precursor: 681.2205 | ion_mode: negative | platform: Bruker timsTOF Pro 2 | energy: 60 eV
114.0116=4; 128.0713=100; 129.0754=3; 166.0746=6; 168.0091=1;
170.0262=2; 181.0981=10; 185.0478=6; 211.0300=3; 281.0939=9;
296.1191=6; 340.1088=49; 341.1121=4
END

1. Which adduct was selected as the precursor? [2M-H]-
2. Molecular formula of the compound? C15H20ClN3O4
3. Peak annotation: 185.0478 C8H10ClN2O-, 181.0981 C9H13N2O2-, 128.0713 C6H10NO2-, 114.0116 C5H5ClN-
4. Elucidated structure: CN(CC(=O)N1CCC(C(=O)O)CC1)C(=O)c1cc(Cl)cn1C
